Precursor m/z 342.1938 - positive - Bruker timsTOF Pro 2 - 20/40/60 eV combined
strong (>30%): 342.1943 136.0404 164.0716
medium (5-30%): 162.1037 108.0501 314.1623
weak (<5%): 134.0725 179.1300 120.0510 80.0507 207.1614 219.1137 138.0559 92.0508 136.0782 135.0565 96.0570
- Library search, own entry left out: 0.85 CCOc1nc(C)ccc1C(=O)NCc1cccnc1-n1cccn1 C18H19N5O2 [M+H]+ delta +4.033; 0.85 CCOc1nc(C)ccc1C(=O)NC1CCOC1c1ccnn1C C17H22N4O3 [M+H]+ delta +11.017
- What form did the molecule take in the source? [M+H]+
- So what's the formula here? C18H23N5O2
- What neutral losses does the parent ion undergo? C2H4 (ethylene) to 314.1623
- Notes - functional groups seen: amide; pyridine; piperidine
- Best-matching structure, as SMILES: CCOc1nc(C)ccc1C(=O)NC1CCCN(c2cccnn2)C1
